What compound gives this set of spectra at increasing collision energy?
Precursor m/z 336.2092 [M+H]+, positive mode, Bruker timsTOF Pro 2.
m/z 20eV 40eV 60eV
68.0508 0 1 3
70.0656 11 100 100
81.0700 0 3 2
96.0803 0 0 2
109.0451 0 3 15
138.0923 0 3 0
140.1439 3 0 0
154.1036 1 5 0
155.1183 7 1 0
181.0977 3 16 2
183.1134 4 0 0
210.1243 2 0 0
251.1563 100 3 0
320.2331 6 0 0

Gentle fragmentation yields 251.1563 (C14H20FN2O+) as the main ion, while stronger fragmentation makes 70.0656 (C4H8N+) the main ion.
- Identify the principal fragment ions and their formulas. 251.1563 C14H20FN2O+; 181.0977 C9H13N2O2+; 109.0451 C7H6F+; 70.0656 C4H8N+
- Molecular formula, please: C18H26FN3O2
- Propose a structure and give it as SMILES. CC(C)NC(=O)N1CCCC1C(=O)NCCCc1cccc(F)c1
